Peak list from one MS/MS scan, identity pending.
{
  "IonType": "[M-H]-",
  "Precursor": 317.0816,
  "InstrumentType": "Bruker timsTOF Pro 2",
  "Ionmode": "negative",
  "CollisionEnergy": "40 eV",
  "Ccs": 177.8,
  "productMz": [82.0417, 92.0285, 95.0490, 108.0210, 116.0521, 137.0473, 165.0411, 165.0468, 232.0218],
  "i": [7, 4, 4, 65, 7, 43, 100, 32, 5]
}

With [M-H]- as the ion type, we get M = 317.0816 + 1.0073 = 318.0889.
Taking C15H15ClN4O2 from the 75 candidates at 10 ppm (+1.6 ppm error, RDBE 10).
Fragment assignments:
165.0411 C6H5N4O2-, loss of C9H9Cl
137.0473 C5H5N4O-, loss of C10H9ClO
108.0210 C4H2N3O-, loss of C11H12ClNO
82.0417 C3H4N3-, loss of C12H10ClNO2
Portions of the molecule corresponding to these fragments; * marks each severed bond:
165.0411 *C(=O)NCC(=O)Nc1cn[nH]c1
137.0473 *NCC(=O)Nc1cn[nH]c1
108.0210 *C(=O)Nc1cn[nH]c1
82.0417 *Nc1cn[nH]c1
Our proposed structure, O=C(CNC(=O)C1(c2cccc(Cl)c2)CC1)Nc1cn[nH]c1, matches the formula C15H15ClN4O2.
